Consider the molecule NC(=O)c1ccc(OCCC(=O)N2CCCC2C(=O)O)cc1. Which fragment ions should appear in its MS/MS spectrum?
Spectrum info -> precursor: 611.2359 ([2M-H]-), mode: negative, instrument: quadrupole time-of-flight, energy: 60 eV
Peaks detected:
m/z 168.067=49 (C8H10NO3-), 136.041=100 (C7H6NO2-), 124.076=15 (C7H10NO-), 122.061=7 (C7H8NO-), 118.029=3 (C7H4NO-), 93.034=9 (C6H5O-)
Collision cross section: 248.1
